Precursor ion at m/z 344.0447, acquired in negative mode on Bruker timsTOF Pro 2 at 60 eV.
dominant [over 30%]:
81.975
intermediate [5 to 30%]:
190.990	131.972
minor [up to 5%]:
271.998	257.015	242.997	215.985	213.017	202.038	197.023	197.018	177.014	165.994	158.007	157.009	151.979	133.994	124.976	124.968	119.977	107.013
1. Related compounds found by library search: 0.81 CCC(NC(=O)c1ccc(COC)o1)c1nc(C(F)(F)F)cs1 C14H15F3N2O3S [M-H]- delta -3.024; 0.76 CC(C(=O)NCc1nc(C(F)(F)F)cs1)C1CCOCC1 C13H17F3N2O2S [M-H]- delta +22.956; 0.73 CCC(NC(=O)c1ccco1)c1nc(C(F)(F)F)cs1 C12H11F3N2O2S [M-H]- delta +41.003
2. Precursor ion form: [M-H]-
3. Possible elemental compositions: C12H19ClF2NO2PS (-3.2 ppm), C12H10F3N5O2S (+3.6 ppm), C7H16F4N3O4PS (-4.5 ppm), C16H15Cl2F2NO (+6.1 ppm), C11H18ClF2N3OS2 (-8.1 ppm); 102 CHNOPSFCl formulas within 10 ppm
4. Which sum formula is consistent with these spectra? C12H10F3N5O2S
5. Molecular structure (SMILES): Cn1c(=O)c2c(ncn2Cc2nc(C(F)(F)F)cs2)n(C)c1=O
